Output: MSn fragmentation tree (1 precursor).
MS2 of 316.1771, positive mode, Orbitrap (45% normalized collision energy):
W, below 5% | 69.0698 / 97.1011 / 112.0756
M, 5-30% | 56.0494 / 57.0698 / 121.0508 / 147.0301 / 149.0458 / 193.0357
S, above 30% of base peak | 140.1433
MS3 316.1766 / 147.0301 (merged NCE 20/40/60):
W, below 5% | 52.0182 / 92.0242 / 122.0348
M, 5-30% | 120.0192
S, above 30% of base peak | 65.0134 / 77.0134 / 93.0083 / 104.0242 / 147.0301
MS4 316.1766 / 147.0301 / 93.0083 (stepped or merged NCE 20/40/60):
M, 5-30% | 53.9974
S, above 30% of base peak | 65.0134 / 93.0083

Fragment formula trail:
C16H22N5O2+, minus C10H19NO gives C6H3N4O+, minus C2H2N2 gives C4HN2O+
1. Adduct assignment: [M+H]+
2. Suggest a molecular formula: C16H21N5O2
3. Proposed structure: CC(C)(C)C1CCN(C(=O)c2nc3cncnc3[nH]c2=O)CC1
